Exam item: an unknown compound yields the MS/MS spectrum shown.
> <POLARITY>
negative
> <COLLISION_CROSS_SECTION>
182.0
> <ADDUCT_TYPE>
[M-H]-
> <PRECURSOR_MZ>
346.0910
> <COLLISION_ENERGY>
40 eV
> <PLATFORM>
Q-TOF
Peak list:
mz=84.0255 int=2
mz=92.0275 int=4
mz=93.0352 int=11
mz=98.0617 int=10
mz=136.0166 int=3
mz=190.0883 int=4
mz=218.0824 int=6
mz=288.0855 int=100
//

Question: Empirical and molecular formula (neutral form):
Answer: C15H16F3NO5
Question: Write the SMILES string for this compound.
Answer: CC1CN(C(=O)c2ccc(OCC(=O)O)cc2)CC(C(F)(F)F)O1
Question: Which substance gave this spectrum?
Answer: 2-{4-[2-methyl-6-(trifluoromethyl)morpholine-4-carbonyl]phenoxy}acetic acid
